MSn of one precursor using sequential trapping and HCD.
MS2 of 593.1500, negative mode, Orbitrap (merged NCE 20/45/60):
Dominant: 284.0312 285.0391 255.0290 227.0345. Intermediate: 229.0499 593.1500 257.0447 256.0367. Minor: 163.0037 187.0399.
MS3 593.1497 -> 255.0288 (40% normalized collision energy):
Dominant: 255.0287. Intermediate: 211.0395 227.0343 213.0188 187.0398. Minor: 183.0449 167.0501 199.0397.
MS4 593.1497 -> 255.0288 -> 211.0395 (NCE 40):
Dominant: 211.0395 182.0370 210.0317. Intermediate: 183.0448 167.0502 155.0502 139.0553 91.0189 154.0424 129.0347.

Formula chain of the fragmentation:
C27H29O15- -(C13H22O10)-> C14H7O5- -(CO2)-> C13H7O3-
1. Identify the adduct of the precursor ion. [M-H]-
2. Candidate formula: C27H30O15
3. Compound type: Flavonoid glycosides
4. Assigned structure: O1C(C)C(O)C(O)C(O)C1OC1C(O)C(CO)OC(Oc2c(-c3ccc(O)cc3)oc3cc(O)cc(O)c3c2=O)C1O
5. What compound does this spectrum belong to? 3''-O-L-Rhamnopyranosylastragalin
